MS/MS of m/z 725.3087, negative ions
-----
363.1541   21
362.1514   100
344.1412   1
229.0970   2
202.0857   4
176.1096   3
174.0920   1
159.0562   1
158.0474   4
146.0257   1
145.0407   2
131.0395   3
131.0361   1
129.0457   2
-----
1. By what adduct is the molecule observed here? [2M-H]-
2. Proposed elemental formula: C21H21N3O3
3. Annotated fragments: 362.1514 C21H20N3O3-; 202.0857 C12H12NO2-; 131.0395 C8H5NO-
4. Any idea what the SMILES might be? Cn1nc(C(=O)N2CCCCC2c2cccc(O)c2)c(=O)c2ccccc21
5. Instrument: Bruker timsTOF Pro 2
6. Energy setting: 60 eV
7. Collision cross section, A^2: 256.6
